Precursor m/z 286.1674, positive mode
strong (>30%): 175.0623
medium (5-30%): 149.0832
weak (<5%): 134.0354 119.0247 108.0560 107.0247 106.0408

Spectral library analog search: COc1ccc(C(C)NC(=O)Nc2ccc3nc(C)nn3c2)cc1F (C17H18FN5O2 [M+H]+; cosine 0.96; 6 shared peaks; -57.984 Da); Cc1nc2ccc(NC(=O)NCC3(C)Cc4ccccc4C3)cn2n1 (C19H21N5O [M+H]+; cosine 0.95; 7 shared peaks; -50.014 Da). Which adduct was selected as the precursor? [M+H]+. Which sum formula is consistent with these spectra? C15H19N5O. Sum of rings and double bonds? 9. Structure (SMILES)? Cc1nc2ccc(NC(=O)NCC3(C4CC4)CC3)cn2n1. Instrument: Bruker timsTOF Pro 2. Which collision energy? 40 eV.
